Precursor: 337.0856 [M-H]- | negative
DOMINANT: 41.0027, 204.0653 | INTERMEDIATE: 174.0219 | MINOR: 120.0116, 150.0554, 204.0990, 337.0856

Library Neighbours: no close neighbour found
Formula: C15H18N2O5S
Smiles: COC(=O)c1ccc(NC(=O)C2CN(S(=O)(=O)C3CC3)C2)cc1
Instrument: Orbitrap ID-X
Collision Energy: NCE 30%
